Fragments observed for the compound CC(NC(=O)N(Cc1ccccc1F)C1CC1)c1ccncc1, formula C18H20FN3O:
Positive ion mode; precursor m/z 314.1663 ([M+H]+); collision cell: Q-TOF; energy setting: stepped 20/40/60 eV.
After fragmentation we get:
strong (>30%): 109.046 [C7H6F+] 149.072 [C8H9N2O+] 314.167 [C18H21FN3O+]
medium (5-30%): 79.043 107.074 121.077 134.048 [C7H6N2O+] 166.104 [C10H13FN+]
weak (<5%): 83.030
